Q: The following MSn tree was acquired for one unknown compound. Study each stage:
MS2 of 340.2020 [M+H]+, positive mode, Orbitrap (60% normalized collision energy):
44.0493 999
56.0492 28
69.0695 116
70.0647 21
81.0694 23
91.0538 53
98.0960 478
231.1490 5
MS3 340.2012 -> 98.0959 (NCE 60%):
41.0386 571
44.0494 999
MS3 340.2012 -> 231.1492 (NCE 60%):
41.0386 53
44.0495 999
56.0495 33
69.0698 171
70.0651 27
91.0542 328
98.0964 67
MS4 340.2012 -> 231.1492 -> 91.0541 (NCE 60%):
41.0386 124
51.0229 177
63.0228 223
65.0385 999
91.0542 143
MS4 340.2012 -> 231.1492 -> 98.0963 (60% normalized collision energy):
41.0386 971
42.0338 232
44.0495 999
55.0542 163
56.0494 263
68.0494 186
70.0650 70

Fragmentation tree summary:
C20H26N3O2+ -(C14H14N2O2)-> C6H12N+
C20H26N3O2+ -(C6H7NO)-> C14H19N2O+ -(C7H12N2O)-> C7H7+
C20H26N3O2+ -(C6H7NO)-> C14H19N2O+ -(C8H7NO)-> C6H12N+
- What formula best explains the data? C20H25N3O2
- Best-matching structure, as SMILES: Cc1cccc(OCC2CCCN(C(=O)NCc3ccccc3)C2)n1
